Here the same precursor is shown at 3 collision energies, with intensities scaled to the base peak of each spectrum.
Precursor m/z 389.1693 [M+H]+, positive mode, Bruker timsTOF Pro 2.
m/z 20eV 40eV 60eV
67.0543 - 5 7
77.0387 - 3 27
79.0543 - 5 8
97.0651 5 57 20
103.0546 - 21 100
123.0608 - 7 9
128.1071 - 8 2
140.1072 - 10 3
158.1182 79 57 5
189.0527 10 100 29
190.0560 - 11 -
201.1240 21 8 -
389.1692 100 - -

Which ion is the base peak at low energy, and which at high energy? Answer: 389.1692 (C18H24F3N2O4+) and 103.0546 (C8H7+), respectively.
{"fragments": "201.1240 C9H17N2O3+, 189.0527 C9H8F3O+, 158.1182 C8H16NO2+, 103.0546 C8H7+, 97.0651 C6H9O+, 77.0387 C6H5+", "formula": "C18H23F3N2O4", "smiles": "c1(C(C)NC(=O)N2CCOC3(CCOCC3)C2)ccc(OC(F)(F)F)cc1"}
